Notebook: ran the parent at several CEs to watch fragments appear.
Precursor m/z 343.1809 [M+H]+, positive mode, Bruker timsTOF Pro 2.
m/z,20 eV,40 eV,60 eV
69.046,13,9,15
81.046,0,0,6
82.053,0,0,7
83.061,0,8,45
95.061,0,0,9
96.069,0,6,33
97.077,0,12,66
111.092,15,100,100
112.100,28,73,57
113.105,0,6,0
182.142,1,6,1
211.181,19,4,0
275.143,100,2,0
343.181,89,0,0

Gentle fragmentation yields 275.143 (C12H23N2O3S+) as the main ion, while stronger fragmentation makes 111.092 (C6H11N2+) the main ion.
{"formula": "C15H26N4O3S", "smiles": "CCN1CCN(S(=O)(=O)CC2CCCCO2)CC1c1ncc[nH]1"}
